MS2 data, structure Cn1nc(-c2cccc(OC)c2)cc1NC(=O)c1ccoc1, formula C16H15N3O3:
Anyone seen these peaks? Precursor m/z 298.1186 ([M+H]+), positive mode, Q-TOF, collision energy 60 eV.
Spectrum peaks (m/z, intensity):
Dominant (> 30 %)	95.013 [C5H3O2+]
Intermediate (5–30 %)	146.072 [C8H8N3+]; 160.085; 161.096; 189.091
Minor (≤ 5 %)	118.066; 146.060; 147.062; 162.079; 187.075; 188.083 [C10H10N3O+]; 204.114 [C11H14N3O+]
